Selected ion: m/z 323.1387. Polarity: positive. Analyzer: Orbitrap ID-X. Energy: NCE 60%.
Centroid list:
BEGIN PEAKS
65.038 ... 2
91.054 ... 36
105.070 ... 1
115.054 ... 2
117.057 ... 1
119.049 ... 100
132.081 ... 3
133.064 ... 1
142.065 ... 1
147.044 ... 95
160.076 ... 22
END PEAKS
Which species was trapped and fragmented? [M+H]+
Which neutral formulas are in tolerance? C11H19F5N2O3 (-0.5 ppm), C19H18N2O3 (-1.0 ppm), C11H22N4O5S (+1.0 ppm), C14H18F4N2O2 (+3.1 ppm), C12H18N8OS (-3.1 ppm); 24 CHNOPSFCl formulas within 5 ppm
Predicted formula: C19H18N2O3
Key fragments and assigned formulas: 147.044 C9H7O2+; 119.049 C8H7O+; 91.054 C7H7+
Structure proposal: O=C(C=Cc1ccc(O)cc1)NCCc1c[nH]c2ccc(O)cc12
Substance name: N-(p-Coumaroyl) Serotonin
